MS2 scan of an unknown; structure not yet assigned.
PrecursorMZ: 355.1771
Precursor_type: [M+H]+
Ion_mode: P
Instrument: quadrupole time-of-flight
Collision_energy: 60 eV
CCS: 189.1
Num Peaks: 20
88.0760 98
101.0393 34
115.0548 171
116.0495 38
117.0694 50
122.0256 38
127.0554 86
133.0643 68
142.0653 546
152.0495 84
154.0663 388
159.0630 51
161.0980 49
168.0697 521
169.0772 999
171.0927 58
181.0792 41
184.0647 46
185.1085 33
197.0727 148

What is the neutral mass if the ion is [M+H]+? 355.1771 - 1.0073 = 354.1698 Da.
Taking C19H22N4O3 from the 53 candidates at 10 ppm (+1.8 ppm error, RDBE 11).
Peak-by-peak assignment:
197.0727 C12H9N2O+, loss of C7H14N2O2
181.0792 C12H9N2+, loss of C7H14N2O3
171.0927 C11H11N2+, loss of C8H12N2O3
169.0772 C11H9N2+, loss of C8H14N2O3
168.0697 C11H8N2+, loss of C8H15N2O3
154.0663 C11H8N+, loss of C8H15N3O3
152.0495 C11H6N+, loss of C8H17N3O3
122.0256 C6H4NO2+, loss of C13H19N3O
88.0760 C4H10NO+, loss of C15H13N3O2
Fragment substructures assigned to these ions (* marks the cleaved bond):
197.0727 *C(=O)c1ccnc(-c2ccccc2)c1N
171.0927 *c1ccnc(-c2ccccc2)c1N
169.0772 *c1ccnc(-c2ccccc2)c1N
168.0697 *c1ccnc(-c2ccccc2)c1N
What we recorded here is 3-amino-N-methyl-N-[2-(morpholin-4-yl)-2-oxoethyl]-2-phenylpyridine-4-carboxamide, with formula C19H22N4O3 and SMILES CN(CC(=O)N1CCOCC1)C(=O)c1ccnc(-c2ccccc2)c1N.
